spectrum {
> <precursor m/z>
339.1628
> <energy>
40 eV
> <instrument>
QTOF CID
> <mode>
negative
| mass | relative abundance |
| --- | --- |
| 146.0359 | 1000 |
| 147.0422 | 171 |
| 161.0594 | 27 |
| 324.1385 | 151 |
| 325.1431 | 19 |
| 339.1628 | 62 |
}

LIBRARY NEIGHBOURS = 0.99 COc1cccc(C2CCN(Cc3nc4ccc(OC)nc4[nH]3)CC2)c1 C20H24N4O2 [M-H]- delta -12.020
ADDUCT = [M-H]-
FORMULA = C19H21FN4O
PRECURSOR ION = C19H20FN4O-
FRAGMENTS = 324.1385 C18H17FN4O-, 146.0359 C7H4N3O-
SMILES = COc1ccc2nc(CN3CCC(c4cccc(F)c4)CC3)[nH]c2n1
